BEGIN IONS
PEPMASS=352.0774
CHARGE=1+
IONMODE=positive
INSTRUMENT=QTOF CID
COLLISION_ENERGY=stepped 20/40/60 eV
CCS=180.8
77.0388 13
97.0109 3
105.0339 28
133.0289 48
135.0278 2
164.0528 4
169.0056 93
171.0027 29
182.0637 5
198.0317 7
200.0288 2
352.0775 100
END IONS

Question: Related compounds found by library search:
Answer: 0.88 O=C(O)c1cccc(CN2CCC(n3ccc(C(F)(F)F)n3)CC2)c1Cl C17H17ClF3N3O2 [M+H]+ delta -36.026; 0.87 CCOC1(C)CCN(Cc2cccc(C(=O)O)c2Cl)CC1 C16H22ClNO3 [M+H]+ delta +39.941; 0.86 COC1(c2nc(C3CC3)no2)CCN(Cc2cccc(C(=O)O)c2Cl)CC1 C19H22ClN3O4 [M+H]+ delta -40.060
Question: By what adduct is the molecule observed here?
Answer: [M+H]+
Question: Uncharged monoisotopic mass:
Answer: 351.0696
Question: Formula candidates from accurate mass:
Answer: C17H18ClNO3S (+1.5 ppm), C11H19ClN5O2PS (+4.5 ppm), C10H14F5N3O3S (+7.2 ppm); 111 CHNOPSFCl formulas within 10 ppm
Question: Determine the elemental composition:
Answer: C17H18ClNO3S
Question: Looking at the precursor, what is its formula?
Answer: C17H19ClNO3S+
Question: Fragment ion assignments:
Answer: 198.0317 C9H9ClNO2+; 182.0637 C9H12NOS+; 169.0056 C8H6ClO2+; 164.0528 C9H10NS+; 133.0289 C8H5O2+; 105.0339 C7H5O+; 97.0109 C5H5S+; 77.0388 C6H5+
Question: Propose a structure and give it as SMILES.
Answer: O=C(O)c1cccc(CN2CC(CO)C(c3ccsc3)C2)c1Cl
